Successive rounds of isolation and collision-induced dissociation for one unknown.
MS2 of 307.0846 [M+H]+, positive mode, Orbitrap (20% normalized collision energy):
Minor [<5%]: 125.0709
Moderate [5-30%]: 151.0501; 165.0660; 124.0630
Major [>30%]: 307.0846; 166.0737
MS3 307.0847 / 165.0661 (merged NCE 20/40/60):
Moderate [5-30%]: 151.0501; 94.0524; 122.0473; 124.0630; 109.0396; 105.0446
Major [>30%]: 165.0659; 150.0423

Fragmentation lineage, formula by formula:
C15H16ClN2O3+, minus C7H7ClO gives C8H9N2O2+
- From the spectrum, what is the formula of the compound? C15H15ClN2O3
- Structure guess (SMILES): COc1ccc(NC(=O)COc2ccc(Cl)cc2C)cn1
- Putative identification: 2-(4-chloro-2-methylphenoxy)-N-(6-methoxy-3-pyridinyl)acetamide
